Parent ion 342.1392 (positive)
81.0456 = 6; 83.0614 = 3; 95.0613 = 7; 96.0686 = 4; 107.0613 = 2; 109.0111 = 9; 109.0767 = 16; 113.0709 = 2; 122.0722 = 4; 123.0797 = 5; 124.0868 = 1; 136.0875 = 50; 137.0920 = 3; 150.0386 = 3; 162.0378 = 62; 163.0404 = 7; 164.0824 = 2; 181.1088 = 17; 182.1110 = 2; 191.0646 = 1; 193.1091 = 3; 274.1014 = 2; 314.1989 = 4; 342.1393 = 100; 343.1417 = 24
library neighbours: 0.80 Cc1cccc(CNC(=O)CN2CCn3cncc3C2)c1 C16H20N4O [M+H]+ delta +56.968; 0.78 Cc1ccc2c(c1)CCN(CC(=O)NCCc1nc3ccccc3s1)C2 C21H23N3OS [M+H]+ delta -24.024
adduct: [M+H]+
formula: C17H19N5OS
smiles: N(CCc1nc2ccccc2s1)C(=O)CN1CCn2cncc2C1
instrument: Bruker timsTOF Pro 2
collision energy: stepped 20/40/60 eV
ccs: 175.2
